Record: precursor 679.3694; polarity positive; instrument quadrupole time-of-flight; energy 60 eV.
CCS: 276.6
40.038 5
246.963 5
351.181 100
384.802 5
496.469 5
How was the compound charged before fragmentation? [2M+Na]+
Empirical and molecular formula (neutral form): C18H24N4O2
